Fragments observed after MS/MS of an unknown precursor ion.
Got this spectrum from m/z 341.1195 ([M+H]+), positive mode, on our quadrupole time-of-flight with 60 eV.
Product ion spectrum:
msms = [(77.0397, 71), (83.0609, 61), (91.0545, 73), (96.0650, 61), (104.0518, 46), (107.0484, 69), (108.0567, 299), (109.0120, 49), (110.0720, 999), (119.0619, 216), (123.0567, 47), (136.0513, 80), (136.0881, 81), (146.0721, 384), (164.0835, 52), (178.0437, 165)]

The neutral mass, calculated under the [M+H]+ assumption, is 341.1195 - 1.0073 = 340.1122 Da.
Filtering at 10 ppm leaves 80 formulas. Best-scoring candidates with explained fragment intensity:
C14H21N4O2PS -0.2 ppm, 98%
C15H21ClN4OS -0.7 ppm, 98%
C13H17FN6O2S +1.3 ppm, 98%
C10H15F3N6O4 +4.5 ppm, 98%
C16H16N6OS +4.7 ppm, 98%
Tied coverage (C16H16N6OS / C10H15F3N6O4). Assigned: C16H16N6OS | +4.7 ppm | RDBE 12
Fragment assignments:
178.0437 C8H8N3S+, loss of C8H9N3O
146.0721 C8H8N3+, loss of C8H9N3OS
119.0619 C7H7N2+, loss of C9H10N4OS
110.0720 C5H8N3+, loss of C11H9N3OS
108.0567 C5H6N3+, loss of C11H11N3OS
Which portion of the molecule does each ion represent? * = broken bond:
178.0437 *Sc1ncn(-c2ccccc2)n1
146.0721 *c1ncn(-c2ccccc2)n1
110.0720 *CN(*)c1cnn(C)c1
108.0567 *CN(*)c1cnn(C)c1
Formula C16H16N6OS - structure Cn1cc(N2CCC(Sc3ncn(-c4ccccc4)n3)C2=O)cn1.
